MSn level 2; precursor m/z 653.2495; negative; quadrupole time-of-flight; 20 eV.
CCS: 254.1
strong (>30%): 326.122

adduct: [2M-H]-
formula: C16H19F2NO4
